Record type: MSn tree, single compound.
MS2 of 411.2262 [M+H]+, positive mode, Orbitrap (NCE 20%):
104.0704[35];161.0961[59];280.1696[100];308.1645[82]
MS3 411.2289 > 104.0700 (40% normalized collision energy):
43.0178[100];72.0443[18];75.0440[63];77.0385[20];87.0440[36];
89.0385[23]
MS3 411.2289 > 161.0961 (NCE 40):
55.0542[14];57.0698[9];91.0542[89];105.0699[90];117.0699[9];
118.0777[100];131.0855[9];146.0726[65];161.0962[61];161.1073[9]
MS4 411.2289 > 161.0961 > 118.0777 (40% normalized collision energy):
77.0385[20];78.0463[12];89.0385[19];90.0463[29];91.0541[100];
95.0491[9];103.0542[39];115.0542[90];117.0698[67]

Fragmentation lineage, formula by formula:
C24H31N2O4+ -(C20H21NO2)-> C4H10NO2+
C24H31N2O4+ -(C13H18N2O3)-> C11H13O+ -(C2H3O)-> C9H10+
1. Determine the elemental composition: C24H30N2O4
2. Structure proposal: COC(=O)CCNC(=O)C(Cc1ccccc1)NC(=O)c1ccc(C(C)(C)C)cc1
